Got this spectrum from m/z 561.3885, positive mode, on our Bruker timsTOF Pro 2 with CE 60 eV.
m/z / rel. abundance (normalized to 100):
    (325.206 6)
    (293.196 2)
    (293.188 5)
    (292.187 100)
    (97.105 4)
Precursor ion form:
[2M+Na]+
What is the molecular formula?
C15H27NO3
Determine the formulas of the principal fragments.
292.187 C15H27NNaO3+
